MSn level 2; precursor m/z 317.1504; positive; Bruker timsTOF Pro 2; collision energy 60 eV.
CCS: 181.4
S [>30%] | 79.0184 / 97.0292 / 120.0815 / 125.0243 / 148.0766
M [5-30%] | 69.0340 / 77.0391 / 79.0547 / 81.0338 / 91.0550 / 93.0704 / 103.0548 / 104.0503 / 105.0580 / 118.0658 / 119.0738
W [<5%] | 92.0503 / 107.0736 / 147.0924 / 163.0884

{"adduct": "[M+H]+", "neutral_mass": "316.1423", "fragments": "148.0766 C9H10NO+; 125.0243 C6H5O3+; 120.0815 C8H10N+; 105.0580 C7H7N+; 97.0292 C5H5O2+; 91.0550 C7H7+; 79.0184 C5H3O+; 77.0391 C6H5+", "formula": "C17H20N2O4", "smiles": "CCOC(=O)c1ccc(CNC(=O)c2ccc(N(C)C)cc2)o1"}
